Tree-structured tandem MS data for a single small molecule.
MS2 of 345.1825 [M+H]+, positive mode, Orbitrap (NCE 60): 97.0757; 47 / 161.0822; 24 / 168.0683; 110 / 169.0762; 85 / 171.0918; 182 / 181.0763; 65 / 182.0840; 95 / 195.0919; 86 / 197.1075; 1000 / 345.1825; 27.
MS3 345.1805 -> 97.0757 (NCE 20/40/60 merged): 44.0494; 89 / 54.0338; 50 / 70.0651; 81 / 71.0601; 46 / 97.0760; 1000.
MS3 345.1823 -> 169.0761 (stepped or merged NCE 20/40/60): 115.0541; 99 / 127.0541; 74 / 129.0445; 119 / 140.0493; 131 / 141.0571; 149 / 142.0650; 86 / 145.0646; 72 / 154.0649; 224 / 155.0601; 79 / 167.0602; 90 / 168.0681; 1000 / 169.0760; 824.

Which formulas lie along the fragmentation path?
C20H21N6+ -(C9H12N4)-> C11H9N2+
{"formula": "C20H20N6", "smiles": "Cn1c(N2CCC(c3ccc4cccnc4n3)CC2)nc2cccnc21"}
